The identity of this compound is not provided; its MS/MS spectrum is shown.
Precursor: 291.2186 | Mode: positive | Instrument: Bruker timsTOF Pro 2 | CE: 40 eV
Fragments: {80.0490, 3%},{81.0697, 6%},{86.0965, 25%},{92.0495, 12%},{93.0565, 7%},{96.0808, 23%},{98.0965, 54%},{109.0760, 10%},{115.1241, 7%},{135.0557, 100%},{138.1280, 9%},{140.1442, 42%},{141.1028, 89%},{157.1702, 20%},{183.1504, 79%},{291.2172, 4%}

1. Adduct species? [M+H]+
2. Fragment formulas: 183.1504 C10H19N2O+, 141.1028 C7H13N2O+, 140.1442 C9H18N+, 135.0557 C7H7N2O+, 98.0965 C6H12N+
3. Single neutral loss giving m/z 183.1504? C6H8N2
4. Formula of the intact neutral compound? C16H26N4O
5. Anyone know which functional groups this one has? tertiary amine; urea; pyridine; piperidine
6. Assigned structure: C1CCN(C(C)C)CC1CNC(=O)NCc1ccncc1
